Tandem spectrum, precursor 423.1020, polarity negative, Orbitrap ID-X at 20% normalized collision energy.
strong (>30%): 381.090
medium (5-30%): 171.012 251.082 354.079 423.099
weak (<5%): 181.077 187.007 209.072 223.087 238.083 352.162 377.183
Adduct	[M-H]-
Formula	C22H20N2O5S
Smiles	COc1ccc(S(=O)(=O)N(C(C)=O)c2ccccc2C=Cc2cc[n+]([O-])cc2)cc1
